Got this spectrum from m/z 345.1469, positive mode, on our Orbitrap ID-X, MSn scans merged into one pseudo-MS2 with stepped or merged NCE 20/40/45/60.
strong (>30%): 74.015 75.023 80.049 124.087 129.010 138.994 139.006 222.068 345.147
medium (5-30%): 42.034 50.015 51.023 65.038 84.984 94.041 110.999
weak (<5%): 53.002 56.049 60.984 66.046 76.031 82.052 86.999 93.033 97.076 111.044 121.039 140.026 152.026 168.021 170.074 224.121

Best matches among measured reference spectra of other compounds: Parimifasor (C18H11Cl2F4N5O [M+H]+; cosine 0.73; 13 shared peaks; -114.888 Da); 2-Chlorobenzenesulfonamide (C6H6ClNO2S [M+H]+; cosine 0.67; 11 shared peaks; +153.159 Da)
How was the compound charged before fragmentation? [M+H]+
Possible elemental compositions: C18H20F4O2 (-0.9 ppm), C18H21ClN4O (-2.2 ppm), C21H22F2S (-4.1 ppm); 37 CHNOPSFCl formulas within 5 ppm
Anyone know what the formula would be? C18H21ClN4O
m/z 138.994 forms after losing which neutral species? C11H18N4
Propose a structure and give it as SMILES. Cc1cc(N(C)C2CCN(C(=O)c3cccc(Cl)c3)CC2)ncn1
